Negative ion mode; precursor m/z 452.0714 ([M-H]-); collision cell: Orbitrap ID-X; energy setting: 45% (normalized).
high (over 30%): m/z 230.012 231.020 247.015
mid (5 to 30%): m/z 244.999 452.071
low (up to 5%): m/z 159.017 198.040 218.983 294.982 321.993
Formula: C20H18F3N3O2S2
Rdbe: 12
Smiles: Cc1sc(-c2cc(C(F)(F)F)[nH]n2)cc1S(=O)(=O)N1CC=C(c2ccccc2)CC1
